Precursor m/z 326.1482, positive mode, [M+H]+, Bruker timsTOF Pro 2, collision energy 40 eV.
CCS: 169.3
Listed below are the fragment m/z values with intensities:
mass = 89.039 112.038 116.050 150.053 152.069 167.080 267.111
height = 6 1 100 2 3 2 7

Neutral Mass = 325.1402
Precursor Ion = C16H19F3N3O+
Fragments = 267.111 C14H14F3N2+; 152.069 C6H9F3N+
Formula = C16H18F3N3O
Rdbe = 8
Groups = amide; tertiary amine; nitrile; benzene ring; piperidine; trifluoromethyl
Name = N-{1-[(3-cyanophenyl)methyl]-6-(trifluoromethyl)piperidin-3-yl}acetamide
Smiles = CC(=O)NC1CCC(C(F)(F)F)N(Cc2cccc(C#N)c2)C1
